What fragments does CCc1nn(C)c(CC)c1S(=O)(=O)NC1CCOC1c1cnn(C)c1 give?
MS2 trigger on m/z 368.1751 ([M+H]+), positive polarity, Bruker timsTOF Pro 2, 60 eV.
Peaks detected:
large, above 30% of base peak: m/z 137.108 [C8H13N2+], 136.087 [C7H10N3+], 122.084 [C7H10N2+], 121.077 [C7H9N2+], 111.056 [C5H7N2O+], 109.076 [C6H9N2+], 107.061 [C6H7N2+], 95.061 [C5H7N2+]
medium, 5-30%: m/z 155.065 [C7H11N2S+], 123.092 [C7H11N2+], 121.064, 119.061 [C7H7N2+], 83.061 [C4H7N2+], 82.066, 80.050 [C5H6N+], 70.066 [C4H8N+]
CCS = 189.0
